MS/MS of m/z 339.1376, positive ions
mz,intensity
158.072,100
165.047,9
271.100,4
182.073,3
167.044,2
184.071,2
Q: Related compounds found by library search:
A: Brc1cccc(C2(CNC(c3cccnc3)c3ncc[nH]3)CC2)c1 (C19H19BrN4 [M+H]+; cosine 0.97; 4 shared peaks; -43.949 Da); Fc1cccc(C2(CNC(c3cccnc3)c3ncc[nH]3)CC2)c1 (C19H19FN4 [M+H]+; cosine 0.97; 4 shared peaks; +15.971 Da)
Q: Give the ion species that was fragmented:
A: [M+H]+
Q: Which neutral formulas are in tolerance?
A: C19H19ClN4 (+1.5 ppm), C10H23N6O3PS (+3.9 ppm), C17H23FN2S2 (+4.9 ppm), C20H14N6 (+6.9 ppm), C13H24Cl2N4O2 (+8.0 ppm); 67 CHNOPSFCl formulas within 10 ppm
Q: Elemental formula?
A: C19H19ClN4
Q: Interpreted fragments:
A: 271.100 C16H16ClN2+; 182.073 C10H13ClN+; 165.047 C10H10Cl+; 158.072 C9H8N3+
Q: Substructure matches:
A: secondary amine, benzene ring, pyridine, imidazole, aryl chloride
Q: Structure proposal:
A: Clc1ccc(C2(CNC(c3cccnc3)c3ncc[nH]3)CC2)cc1
Q: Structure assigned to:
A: {[1-(4-chlorophenyl)cyclopropyl]methyl}[(1H-imidazol-2-yl)(pyridin-3-yl)methyl]amine
Q: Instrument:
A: Bruker timsTOF Pro 2
Q: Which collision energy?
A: 20 eV
Q: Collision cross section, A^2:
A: 181.2
